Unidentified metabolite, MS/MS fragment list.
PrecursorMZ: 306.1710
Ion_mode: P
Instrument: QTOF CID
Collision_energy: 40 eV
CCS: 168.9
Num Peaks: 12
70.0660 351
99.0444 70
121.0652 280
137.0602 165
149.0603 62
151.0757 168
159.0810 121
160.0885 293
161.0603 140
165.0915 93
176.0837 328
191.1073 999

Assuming [M+H]+, subtracting the adduct gives 306.1710 - 1.0073 = 305.1637 Da for the neutral.
With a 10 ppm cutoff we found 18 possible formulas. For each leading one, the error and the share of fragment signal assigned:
C17H23NO4 +3.3 ppm, 89%
C11H24N5O3P +6.7 ppm, 78%
C10H20FN7O3 +8.4 ppm, 82%
Since C17H23NO4 explains more fragment intensity than any rival, it was chosen (+3.3 ppm, RDBE 7).
Explained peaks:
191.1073 C12H15O2+, loss of C5H9NO2
176.0837 C11H12O2+, loss of C6H12NO2
160.0885 C11H12O+, loss of C6H12NO3
121.0652 C8H9O+, loss of C9H15NO3
70.0660 C4H8N+, loss of C13H16O4; pyrrolinium (proline/pyrrolidine immonium)
Product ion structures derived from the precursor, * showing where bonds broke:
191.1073 *CCCC(*)c1ccc(OC)cc1OC
176.0837 *CCC(*)c1ccc(OC)cc1OC
70.0660 *C1CCCN1*
Output: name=2-(2,4-dimethoxyphenyl)-1-(oxolane-3-carbonyl)pyrrolidine; formula=C17H23NO4; smiles=COc1ccc(C2CCCN2C(=O)C2CCOC2)c(OC)c1
Remember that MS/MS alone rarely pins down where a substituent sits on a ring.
